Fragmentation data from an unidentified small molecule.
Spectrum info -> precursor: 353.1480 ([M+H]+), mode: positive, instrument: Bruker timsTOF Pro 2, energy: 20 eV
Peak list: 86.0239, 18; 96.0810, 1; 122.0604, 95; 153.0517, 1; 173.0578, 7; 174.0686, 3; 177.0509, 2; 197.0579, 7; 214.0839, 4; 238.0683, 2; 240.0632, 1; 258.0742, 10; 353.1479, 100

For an [M+H]+ ion, the uncharged species has mass 353.1480 - 1.0073 = 352.1407 Da.
Candidates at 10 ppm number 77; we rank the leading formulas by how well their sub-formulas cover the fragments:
C13H25FN4O2S2 +1.2 ppm, 100%
C18H19F3N2O2 +2.4 ppm, 100%
C16H16N8O2 +3.1 ppm, 100%
C12H21FN4O7 +3.7 ppm, 100%
C13H17FN8O3 -0.1 ppm, 99%
Tie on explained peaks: C18H19F3N2O2 vs C16H16N8O2. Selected C18H19F3N2O2 at +2.4 ppm, RDBE 9.
Fragment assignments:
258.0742 C12H11F3NO2+, loss of C6H9N
214.0839 C11H11F3N+, loss of C7H9NO2
197.0579 C11H8F3+, loss of C7H12N2O2
173.0578 C9H8F3+, loss of C9H12N2O2
122.0604 C7H8NO+, loss of C11H12F3NO
86.0239 C3H4NO2+, loss of C15H16F3N
Identified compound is 1-(1,5-dimethyl-1H-pyrrole-2-carbonyl)-5-[3-(trifluoromethyl)phenyl]pyrrolidin-3-ol; C18H19F3N2O2; Cc1ccc(C(=O)N2CC(O)CC2c2cccc(C(F)(F)F)c2)n1C
